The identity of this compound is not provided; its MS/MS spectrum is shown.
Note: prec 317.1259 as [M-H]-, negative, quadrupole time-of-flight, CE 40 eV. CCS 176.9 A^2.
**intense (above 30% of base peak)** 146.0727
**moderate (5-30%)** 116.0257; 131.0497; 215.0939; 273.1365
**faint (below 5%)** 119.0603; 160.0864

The [M-H]- assignment implies a neutral mass of 317.1259 + 1.0073 = 318.1332 Da.
44 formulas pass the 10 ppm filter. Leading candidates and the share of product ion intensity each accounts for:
C15H18N4O4 +1.2 ppm, 100%
C13H23N2O5P -4.0 ppm, 100%
C9H19N8O3P +4.4 ppm, 100%
C14H21F2N2O2P +7.2 ppm, 99%
Equal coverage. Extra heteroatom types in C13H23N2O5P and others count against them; C15H18N4O4 stands (+1.2 ppm, RDBE 9).
Annotated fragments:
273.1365 C14H17N4O2-, loss of carbon dioxide (CO2)
215.0939 C11H11N4O-, loss of C4H6O3
146.0727 C8H8N3-, loss of C7H9NO4
Substructures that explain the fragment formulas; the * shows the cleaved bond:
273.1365 *CC1COCCN1C(=O)c1cc(C)nc2c1cnn2C
215.0939 *CCN(*)C(=O)c1cc(C)nc2c1cnn2C
146.0727 *c1cc(C)nc2c1cnn2C
Match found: C15H18N4O4 / Cc1cc(C(=O)N2CCOCC2CC(=O)O)c2cnn(C)c2n1
